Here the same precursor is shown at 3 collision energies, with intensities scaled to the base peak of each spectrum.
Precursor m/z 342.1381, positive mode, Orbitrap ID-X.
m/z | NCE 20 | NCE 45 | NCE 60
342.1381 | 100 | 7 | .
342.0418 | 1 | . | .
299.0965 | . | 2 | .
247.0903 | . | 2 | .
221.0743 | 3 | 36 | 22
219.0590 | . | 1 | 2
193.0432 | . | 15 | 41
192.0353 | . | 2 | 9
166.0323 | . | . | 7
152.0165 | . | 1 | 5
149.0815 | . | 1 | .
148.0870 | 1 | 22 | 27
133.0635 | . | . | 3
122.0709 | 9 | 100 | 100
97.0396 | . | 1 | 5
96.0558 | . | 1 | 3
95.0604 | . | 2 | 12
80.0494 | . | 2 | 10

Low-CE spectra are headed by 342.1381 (C17H20N5OS+); high-CE spectra are headed by 122.0709 (C6H8N3+).
adduct: [M+H]+
fragments: 221.0743 C11H13N2OS+, 193.0432 C9H9N2OS+, 148.0870 C8H10N3+, 122.0709 C6H8N3+
formula: C17H19N5OS
smiles: CCOc1ccc2nc(N3CCN(c4ncccn4)CC3)sc2c1
name: 6-ethoxy-2-[4-(pyrimidin-2-yl)piperazin-1-yl]-1,3-benzothiazole
